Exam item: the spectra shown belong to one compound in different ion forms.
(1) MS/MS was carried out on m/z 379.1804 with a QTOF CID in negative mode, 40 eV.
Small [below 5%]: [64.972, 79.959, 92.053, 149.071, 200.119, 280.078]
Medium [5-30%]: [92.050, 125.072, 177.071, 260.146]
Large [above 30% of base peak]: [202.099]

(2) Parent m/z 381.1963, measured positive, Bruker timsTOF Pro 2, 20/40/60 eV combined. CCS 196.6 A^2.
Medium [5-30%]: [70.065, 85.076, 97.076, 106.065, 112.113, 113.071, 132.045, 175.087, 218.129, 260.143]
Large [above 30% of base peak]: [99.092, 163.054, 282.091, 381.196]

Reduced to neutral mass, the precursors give 380.1877 from 379.1804 as [M-H]-; 380.1890 from 381.1963 as [M+H]+.
Deduce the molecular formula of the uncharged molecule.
C18H28N4O3S
Assigned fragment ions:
from the [M+H]+ precursor, 282.091 C12H16N3O3S+, 260.143 C11H22N3O2S+, 99.092 C5H11N2+, 97.076 C5H9N2+, 85.076 C4H9N2+
Write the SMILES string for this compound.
O=C(CN1CCN(S(=O)(=O)N2CCCCCC2)CC1)Nc1ccccc1
